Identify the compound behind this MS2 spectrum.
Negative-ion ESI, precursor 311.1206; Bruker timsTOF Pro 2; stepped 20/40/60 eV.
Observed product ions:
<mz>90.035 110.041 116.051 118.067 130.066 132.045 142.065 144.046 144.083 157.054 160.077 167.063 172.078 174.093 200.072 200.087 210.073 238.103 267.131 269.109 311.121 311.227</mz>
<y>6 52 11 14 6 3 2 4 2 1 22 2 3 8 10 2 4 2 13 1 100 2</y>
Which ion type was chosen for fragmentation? [M-H]-
MolecularFormula: C18H17FN2O2
Putative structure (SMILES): Fc1cccc(NC(=O)CN2C(=O)CCCc3ccccc32)c1
